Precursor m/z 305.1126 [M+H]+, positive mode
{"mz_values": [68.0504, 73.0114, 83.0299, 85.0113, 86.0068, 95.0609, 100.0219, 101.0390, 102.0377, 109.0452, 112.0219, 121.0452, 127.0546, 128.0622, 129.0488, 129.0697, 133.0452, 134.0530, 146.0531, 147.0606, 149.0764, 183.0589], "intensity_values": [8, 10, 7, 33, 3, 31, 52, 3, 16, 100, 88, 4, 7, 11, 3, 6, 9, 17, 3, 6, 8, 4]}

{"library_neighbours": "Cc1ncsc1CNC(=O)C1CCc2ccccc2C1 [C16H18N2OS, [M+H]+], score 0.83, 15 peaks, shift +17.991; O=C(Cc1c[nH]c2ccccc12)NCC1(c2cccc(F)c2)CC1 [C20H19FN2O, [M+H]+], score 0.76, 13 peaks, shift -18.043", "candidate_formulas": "C15H16N2O5 (-2.0 ppm), C16H17FN2OS (+2.5 ppm), C14H19F2O3P (+4.4 ppm), C8H21N2O8P (+5.8 ppm), C7H16F3N6O2P (+9.5 ppm); 49 CHNOPSFCl formulas within 10 ppm", "formula": "C16H17FN2OS", "fragments": "112.0219 C5H6NS+, 109.0452 C7H6F+, 100.0219 C4H6NS+", "diagnostic_ions": "109.0452 = fluorobenzyl", "smiles": "Cc1ncsc1CNC(=O)C1CC(c2ccc(F)cc2)C1", "instrument": "Bruker timsTOF Pro 2", "collision_energy": "60 eV", "ccs": "165.5"}
